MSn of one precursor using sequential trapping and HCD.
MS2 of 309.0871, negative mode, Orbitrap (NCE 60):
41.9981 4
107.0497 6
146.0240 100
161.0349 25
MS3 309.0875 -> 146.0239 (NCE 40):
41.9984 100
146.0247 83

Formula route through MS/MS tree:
C17H13N2O4- -(C9H9NO2)-> C8H4NO2-
- Which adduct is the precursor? [M-H]-
- What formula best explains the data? C17H14N2O4
- Translate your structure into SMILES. Cc1ccccc1OCC(=O)NN1C(=O)c2ccccc2C1=O
